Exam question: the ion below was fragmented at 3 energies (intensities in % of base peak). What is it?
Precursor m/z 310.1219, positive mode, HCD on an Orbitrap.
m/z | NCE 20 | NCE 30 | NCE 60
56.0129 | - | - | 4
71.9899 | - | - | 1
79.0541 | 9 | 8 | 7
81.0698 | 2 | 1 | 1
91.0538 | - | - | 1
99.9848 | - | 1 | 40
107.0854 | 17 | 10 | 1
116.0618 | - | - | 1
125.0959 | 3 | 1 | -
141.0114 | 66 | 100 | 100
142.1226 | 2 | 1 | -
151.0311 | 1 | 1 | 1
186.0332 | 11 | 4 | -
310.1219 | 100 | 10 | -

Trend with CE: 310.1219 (C14H20N3O3S+) dominant early, 141.0114 (C5H5N2OS+) dominant late.
ADDUCT: [M+H]+
FRAGMENTS: 186.0332 C6H8N3O2S+; 141.0114 C5H5N2OS+; 107.0854 C8H11+
FORMULA: C14H19N3O3S
SMILES: c1(NC(=O)C(=O)NC2CC3CC(CO)CC32)cnc(C)s1
